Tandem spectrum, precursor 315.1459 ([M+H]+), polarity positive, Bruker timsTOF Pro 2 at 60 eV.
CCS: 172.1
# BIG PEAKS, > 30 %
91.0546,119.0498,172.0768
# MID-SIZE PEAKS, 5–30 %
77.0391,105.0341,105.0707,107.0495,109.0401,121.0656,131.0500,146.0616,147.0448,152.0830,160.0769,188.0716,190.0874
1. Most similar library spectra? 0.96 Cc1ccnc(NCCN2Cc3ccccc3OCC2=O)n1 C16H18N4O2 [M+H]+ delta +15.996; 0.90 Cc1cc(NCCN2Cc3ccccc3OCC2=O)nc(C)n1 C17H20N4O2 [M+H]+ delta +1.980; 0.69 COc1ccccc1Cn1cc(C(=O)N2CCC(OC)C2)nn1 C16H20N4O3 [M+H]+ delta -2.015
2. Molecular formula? C16H18N4O3
3. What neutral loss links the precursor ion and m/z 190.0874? C5H7N3O
4. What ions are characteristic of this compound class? 91.0546 = benzyl/tropylium, 77.0391 = phenyl
5. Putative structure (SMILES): COc1ccnc(NCCN2Cc3ccccc3OCC2=O)n1
